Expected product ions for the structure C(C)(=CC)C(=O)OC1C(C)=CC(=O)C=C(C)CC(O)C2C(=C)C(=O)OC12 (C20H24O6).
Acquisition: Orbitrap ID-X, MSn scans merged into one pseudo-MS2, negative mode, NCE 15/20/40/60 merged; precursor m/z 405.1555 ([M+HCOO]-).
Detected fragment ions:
359.1481|0.22 = C20H23O6-
315.1588|0.06 = C19H23O4-
259.0964|0.23 = C15H15O4-
215.1070|0.81 = C14H15O2-
200.0839|0.12 = C13H12O2-
199.0759|0.07 = C13H11O2-
197.0967|0.29 = C14H13O-
187.1126|0.08 = C13H15O-
182.0734|0.06
181.0657|0.07
179.0710|0.08
173.0970|0.05 = C12H13O-
135.0814|0.07
109.0294|0.05
99.0450|0.81 = C5H7O2-
44.9978|1.00 = CHO2-
